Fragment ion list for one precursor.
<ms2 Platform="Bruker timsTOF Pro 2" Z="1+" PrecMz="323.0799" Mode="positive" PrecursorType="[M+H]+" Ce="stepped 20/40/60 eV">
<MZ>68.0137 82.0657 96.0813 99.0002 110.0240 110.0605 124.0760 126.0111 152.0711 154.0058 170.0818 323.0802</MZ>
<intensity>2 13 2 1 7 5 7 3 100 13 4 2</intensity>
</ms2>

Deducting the [M+H]+ adduct from the precursor gives 323.0799 - 1.0073 = 322.0726 Da.
Mass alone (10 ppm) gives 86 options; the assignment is C15H15ClN2O4, error +1.8 ppm, RDBE 9.
Main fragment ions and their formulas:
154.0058 C7H5ClNO+, loss of C8H11NO3
152.0711 C8H10NO2+, loss of C7H6ClNO2
124.0760 C7H10NO+, loss of C8H6ClNO3
110.0605 C6H8NO+, loss of C9H8ClNO3
110.0240 C5H4NO2+, loss of C10H12ClNO2
82.0657 C5H8N+, loss of C10H8ClNO4
Substructure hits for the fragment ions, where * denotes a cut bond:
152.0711 *C(=O)c1nc(C(C)C)oc1C
124.0760 *c1nc(C(C)C)oc1C
110.0240 *C(=O)c1nc(*)oc1C
The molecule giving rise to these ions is Cc1oc(C(C)C)nc1C(=O)Nc1cc(Cl)cc(C(=O)O)c1 (C15H15ClN2O4).
